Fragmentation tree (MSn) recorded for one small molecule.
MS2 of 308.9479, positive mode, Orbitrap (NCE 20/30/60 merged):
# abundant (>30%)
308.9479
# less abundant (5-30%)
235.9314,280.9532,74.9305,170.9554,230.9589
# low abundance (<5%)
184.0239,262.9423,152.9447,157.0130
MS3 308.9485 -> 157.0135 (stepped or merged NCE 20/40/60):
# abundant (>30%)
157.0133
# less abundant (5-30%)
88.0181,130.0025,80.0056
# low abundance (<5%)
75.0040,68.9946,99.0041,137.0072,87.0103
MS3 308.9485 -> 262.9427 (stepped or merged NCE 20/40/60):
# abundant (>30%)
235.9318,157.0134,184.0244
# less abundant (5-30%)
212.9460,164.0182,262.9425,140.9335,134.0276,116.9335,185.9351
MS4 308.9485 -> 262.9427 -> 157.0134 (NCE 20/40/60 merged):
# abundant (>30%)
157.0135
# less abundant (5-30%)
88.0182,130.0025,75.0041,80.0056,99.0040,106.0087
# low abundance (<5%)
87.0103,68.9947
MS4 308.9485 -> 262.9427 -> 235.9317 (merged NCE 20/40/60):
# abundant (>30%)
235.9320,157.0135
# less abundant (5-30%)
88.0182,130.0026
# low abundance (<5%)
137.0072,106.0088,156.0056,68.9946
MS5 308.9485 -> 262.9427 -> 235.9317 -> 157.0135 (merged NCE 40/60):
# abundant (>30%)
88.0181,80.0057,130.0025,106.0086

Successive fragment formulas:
C9H5BrF3N2O2+ -(CH2O2)-> C8H3BrF3N2+ -(CHN)-> C7H2BrF3N+
Q: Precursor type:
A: [M+H]+
Q: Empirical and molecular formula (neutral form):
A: C9H4BrF3N2O2
Q: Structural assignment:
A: C(=O)(O)c1cn2cc(Br)cc(C(F)(F)F)c2n1
